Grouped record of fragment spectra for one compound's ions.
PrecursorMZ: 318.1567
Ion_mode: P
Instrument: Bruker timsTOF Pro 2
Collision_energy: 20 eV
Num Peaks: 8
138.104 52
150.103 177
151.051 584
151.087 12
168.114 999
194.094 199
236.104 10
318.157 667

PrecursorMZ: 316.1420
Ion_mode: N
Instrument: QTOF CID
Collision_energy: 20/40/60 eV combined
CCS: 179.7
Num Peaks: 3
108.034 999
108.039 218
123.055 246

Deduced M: 317.1494 from 318.1567 as [M+H]+; 317.1493 from 316.1420 as [M-H]-.
- Give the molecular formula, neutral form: C15H19N5O3
- MS2 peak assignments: from the [M-H]- precursor, 123.055 C6H7N2O-
- Which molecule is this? 1-(6-methoxypyridin-3-yl)-3-[(2S,3S)-2-(1-methyl-1H-imidazol-2-yl)oxolan-3-yl]urea
- SMILES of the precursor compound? COc1ccc(NC(=O)NC2CCOC2c2nccn2C)cn1
